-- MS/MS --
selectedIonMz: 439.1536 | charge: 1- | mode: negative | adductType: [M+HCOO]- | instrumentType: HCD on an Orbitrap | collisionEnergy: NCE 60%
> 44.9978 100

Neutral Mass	394.1547
Formula	C21H27ClO5
Smiles	c1(C(C)(C)c2ccc(OCC(O)CCl)cc2)ccc(OCC(O)CO)cc1
